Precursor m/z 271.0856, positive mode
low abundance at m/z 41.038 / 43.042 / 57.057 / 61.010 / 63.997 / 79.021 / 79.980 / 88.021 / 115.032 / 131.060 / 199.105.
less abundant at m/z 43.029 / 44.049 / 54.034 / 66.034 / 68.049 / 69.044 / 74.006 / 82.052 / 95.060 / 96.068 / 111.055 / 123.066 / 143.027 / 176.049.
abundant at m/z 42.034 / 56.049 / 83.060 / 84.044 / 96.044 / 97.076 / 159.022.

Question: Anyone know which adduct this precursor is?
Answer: [M+H]+
Question: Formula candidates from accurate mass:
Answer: C10H14N4O3S (-1.3 ppm), C10H20ClO4P (-1.7 ppm), C11H7FN8 (+2.0 ppm), C10H11F5N2O (-3.1 ppm), C18H10N2O (-3.7 ppm); 15 CHNOPSFCl formulas within 5 ppm
Question: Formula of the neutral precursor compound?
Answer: C10H14N4O3S
Question: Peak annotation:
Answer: 97.076 C5H9N2+, 83.060 C4H7N2+, 42.034 C2H4N+
Question: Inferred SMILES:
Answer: Cc1nn(C)cc1S(=O)(=O)NCc1ocnc1C
Question: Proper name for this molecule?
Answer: 1,3-dimethyl-N-[(4-methyl-1,3-oxazol-5-yl)methyl]-1H-pyrazole-4-sulfonamide
Question: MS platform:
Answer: Orbitrap ID-X
Question: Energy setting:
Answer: NCE 60%
